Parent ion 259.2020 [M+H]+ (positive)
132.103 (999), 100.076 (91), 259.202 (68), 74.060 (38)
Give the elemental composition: C13H26N2O3
Q: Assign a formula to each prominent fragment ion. 132.103 C6H14NO2+; 100.076 C5H10NO+; 74.060 C3H8NO+
Anyone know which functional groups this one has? methoxy; urea; morpholine
Annotation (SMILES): COCC1CN(C(=O)NC(C)C(C)(C)C)CCO1
Which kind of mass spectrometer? Bruker timsTOF Pro 2
CE: 20 eV
CCS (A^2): 160.0
